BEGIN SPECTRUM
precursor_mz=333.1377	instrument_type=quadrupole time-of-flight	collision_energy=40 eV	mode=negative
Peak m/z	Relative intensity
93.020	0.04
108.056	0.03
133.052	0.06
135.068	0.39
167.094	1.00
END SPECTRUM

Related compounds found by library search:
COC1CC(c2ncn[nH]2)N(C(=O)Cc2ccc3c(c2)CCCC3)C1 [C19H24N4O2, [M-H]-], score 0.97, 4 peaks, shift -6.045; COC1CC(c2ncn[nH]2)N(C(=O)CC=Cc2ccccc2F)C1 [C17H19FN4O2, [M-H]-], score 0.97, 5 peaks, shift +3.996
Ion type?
[M-H]-
So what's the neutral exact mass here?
334.1441
Formula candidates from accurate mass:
C15H26O6S (-0.1 ppm), C16H19FN4O3 (+2.6 ppm), C12H24F2O8 (+3.1 ppm), C14H16F2N8 (-4.9 ppm), C14H19ClN8 (+8.5 ppm); 56 CHNOPSFCl formulas within 10 ppm
Chemical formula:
C16H19FN4O3
Formula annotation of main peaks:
167.094 C7H11N4O-, 135.068 C6H7N4-, 133.052 C6H5N4-, 108.056 C5H6N3-, 93.020 C3HN4-
How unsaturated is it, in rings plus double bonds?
9
Write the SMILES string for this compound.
COc1ccc(F)cc1CC(=O)N1CC(OC)CC1c1ncn[nH]1
